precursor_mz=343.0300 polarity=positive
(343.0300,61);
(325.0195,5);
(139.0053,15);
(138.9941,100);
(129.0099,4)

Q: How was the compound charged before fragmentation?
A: [M+H]+
Q: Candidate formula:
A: C17H11ClN2O2S
Q: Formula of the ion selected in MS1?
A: C17H12ClN2O2S+
Q: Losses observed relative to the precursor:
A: H2O (water) to 325.0195
Q: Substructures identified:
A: amide; benzene ring; thiazole; aryl chloride
Q: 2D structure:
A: O=C(Nc1nc2c(s1)COc1ccccc1-2)c1ccccc1Cl
Q: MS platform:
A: Orbitrap ID-X
Q: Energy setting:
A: stepped or merged NCE 20/30/60
